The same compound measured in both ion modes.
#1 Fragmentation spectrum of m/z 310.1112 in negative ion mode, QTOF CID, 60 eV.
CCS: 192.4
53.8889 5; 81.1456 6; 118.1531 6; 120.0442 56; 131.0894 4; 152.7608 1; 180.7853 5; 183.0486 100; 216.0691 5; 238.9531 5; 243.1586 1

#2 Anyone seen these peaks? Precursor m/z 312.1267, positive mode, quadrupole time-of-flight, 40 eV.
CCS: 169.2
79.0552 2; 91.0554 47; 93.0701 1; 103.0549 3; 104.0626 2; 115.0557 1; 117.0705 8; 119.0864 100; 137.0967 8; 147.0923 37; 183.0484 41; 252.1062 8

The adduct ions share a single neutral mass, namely 311.1185 from 310.1112 as [M-H]-, 311.1194 from 312.1267 as [M+H]+.
FORMULA	C15H21NO4S
FRAGMENTS	from the [M-H]- precursor, 183.0486 C9H11O2S-
SMILES	CC(C)c1ccc(S(=O)(=O)N2CCCC2CC(=O)O)cc1
NAME	2-{1-[4-(propan-2-yl)benzenesulfonyl]pyrrolidin-2-yl}acetic acid
